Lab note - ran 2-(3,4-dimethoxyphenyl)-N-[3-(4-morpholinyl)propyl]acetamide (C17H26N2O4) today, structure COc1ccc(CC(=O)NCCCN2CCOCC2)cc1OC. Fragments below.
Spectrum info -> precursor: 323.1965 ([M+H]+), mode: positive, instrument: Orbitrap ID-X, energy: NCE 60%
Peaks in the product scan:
large (30-100%): m/z 151.0753 [C9H11O2+]
medium (5-30%): m/z 236.1284 [C13H18NO3+] / 180.1021 [C10H14NO2+]
small (0-5%): m/z 128.1069 [C7H14NO+] / 100.0756 [C5H10NO+] / 58.0650 [C3H8N+]
